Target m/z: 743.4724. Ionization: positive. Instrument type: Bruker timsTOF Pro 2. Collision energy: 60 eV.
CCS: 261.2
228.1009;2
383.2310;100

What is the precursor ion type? [2M+Na]+. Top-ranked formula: C21H32N2O3. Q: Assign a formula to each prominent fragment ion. 383.2310 C21H32N2NaO3+. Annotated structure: CCCOc1cccc(CCNC(=O)N2CCCC3(CCOCC3)C2)c1.
